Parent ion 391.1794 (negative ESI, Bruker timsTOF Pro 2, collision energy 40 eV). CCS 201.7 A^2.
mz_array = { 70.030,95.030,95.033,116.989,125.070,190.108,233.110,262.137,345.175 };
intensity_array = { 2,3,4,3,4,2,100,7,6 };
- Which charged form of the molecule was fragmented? [M+HCOO]-
- Proposed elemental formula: C18H23FN4O2
- SMILES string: Cc1cc(CNC(=O)NC2CCN(Cc3ccc(F)cc3)CC2)on1
